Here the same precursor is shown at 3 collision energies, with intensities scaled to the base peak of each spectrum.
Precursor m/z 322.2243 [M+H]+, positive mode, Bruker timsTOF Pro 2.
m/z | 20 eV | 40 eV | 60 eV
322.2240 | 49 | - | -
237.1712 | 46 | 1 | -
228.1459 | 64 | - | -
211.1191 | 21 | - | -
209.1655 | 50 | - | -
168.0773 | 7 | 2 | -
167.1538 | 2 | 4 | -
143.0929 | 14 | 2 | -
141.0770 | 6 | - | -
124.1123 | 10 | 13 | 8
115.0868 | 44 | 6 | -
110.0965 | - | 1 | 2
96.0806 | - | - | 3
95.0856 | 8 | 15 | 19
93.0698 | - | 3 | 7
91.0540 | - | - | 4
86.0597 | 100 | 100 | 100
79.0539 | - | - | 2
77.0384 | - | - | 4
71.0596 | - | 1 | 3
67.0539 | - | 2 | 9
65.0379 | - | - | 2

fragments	237.1712 C12H21N4O+; 228.1459 C9H18N5O2+; 211.1191 C9H15N4O2+; 209.1655 C12H21N2O+; 143.0929 C5H11N4O+; 124.1123 C8H14N+; 115.0868 C5H11N2O+; 95.0856 C7H11+
formula	C16H27N5O2
smiles	C1CN(Cc2nc(N(C)C)no2)CC2(CCCCC2)N1C(C)=O
